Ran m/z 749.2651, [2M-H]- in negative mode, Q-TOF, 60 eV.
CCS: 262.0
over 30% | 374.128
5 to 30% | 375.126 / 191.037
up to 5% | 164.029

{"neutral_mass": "375.1350", "formula": "C19H22ClN3O3", "fragments": "374.128 C19H21ClN3O3-, 191.037 C10H8ClN2-", "rdbe": "10", "groups": "carboxylic acid, amide, benzene ring, piperidine, pyrazole, aryl chloride", "name": "3-{1-[1-(2-chlorophenyl)-4-methyl-1H-pyrazole-3-carbonyl]piperidin-3-yl}propanoic acid", "smiles": "Cc1cn(-c2ccccc2Cl)nc1C(=O)N1CCCC(CCC(=O)O)C1"}
